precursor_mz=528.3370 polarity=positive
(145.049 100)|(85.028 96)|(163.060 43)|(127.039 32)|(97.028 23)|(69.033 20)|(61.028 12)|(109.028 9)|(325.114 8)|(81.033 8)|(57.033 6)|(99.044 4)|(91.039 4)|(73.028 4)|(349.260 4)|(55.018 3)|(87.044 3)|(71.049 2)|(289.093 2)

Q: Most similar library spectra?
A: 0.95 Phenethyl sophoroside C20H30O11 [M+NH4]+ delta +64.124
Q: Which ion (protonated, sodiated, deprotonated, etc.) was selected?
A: [M+NH4]+
Q: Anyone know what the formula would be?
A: C24H46O11
Q: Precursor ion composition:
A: C24H50NO11+
Q: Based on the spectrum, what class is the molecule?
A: Lipids and lipid-like molecules > Fatty Acyls > Fatty acyl glycosides
Q: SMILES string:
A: C(O)C1OC(OC2C(CO)OC(OCCCCCCCCCCCC)C(O)C2O)C(O)C(O)C1O
Q: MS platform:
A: Orbitrap ID-X
Q: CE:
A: NCE 15/20/60 merged
